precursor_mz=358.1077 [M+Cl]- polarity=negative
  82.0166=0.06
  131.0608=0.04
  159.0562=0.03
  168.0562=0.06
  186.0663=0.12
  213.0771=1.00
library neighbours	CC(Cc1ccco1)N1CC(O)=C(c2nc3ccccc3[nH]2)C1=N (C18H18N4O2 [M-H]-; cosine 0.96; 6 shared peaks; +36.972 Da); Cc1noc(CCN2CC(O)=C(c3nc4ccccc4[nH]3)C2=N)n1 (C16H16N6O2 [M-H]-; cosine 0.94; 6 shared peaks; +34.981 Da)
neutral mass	323.1382
formula	C17H17N5O2
rdbe	12
smiles	c1(C)onc(C)c1CN1CC(O)=C(c2nc3ccccc3[nH]2)C1=N
instrument	Orbitrap ID-X
collision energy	NCE 60%
